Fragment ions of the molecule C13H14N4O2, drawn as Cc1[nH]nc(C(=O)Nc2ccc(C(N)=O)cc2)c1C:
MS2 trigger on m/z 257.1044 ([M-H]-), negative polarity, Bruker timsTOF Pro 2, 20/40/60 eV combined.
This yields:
masses <- c(92.0500, 95.0610, 117.0466, 130.0668, 135.0563, 161.0354, 173.0719, 257.1038)
heights <- c(45, 16, 24, 10, 32, 9, 58, 100)
ann <- c("C6H6N-", "C5H7N2-", "C7H5N2-", NA, "C7H7N2O-", "C8H5N2O2-", NA, "C13H13N4O2-")
